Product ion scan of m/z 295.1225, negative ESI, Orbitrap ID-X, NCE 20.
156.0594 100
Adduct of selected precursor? [M-H]-. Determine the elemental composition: C13H20N4O2S. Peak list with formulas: 156.0594 C6H10N3S-. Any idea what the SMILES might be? CC(C)(C)c1nsc(NC(=O)NC2C=CC(CO)C2)n1.
